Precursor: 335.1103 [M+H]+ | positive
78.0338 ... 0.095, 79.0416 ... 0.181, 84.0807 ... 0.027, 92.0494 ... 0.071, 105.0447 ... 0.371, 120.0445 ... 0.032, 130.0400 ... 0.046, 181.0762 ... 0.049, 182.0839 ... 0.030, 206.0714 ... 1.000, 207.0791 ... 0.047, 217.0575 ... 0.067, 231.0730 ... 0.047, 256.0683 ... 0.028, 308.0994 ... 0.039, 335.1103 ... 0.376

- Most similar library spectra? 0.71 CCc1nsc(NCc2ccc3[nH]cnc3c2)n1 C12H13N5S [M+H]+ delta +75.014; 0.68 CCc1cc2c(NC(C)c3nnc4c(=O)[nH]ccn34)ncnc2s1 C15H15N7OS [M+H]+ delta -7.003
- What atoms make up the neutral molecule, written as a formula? C19H12F2N4
- Give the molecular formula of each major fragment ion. 206.0714 C13H8N3+, 92.0494 C6H6N+, 78.0338 C5H4N+
- SMILES: Fc1ccc(Nc2nc(-c3ccncc3)nc3ccccc23)cc1F
- MS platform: Orbitrap ID-X
- CE: NCE 60
